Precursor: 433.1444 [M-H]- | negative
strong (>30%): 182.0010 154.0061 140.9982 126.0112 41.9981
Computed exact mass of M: 434.1521
Formulas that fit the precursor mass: C21H24ClFN4O3 (-1.0 ppm), C16H25Cl2FN8O (+1.0 ppm), C24H22F4O3 (+2.7 ppm), C16H27ClF4N4OS (-3.1 ppm); 108 CHNOPSFCl formulas within 5 ppm
Determine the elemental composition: C21H24ClFN4O3
Product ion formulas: 41.9981 CNO-
Which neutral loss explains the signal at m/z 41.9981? C20H23ClFN3O2
Identify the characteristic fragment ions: 41.9981 = cyanate
Translate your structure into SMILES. CC1CN(Cc2ccc(F)cc2)CCN1C(=O)COc1ccc(Cl)cc1NC(N)=O
MS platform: Orbitrap ID-X
Collision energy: NCE 60%
